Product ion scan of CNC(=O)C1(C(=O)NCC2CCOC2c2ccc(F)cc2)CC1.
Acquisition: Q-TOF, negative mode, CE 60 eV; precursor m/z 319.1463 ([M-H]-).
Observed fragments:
{pico m/z 84.0461, int. 100 (C4H6NO-); pico m/z 95.0318, int. 10 (C6H4F-); pico m/z 98.0631, int. 4 (C5H8NO-); pico m/z 135.0614, int. 4 (C9H8F-); pico m/z 147.0602, int. 4 (C10H8F-); pico m/z 163.0545, int. 6}
CCS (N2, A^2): 177.3
